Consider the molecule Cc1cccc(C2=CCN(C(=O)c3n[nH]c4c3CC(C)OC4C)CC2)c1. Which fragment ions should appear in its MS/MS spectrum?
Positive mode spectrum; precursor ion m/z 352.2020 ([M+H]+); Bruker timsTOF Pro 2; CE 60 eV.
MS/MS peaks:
mz,intensity
77.040,4
115.055,4
128.063,4
129.070,6
135.056,100
141.071,20
142.079,36
179.082,57
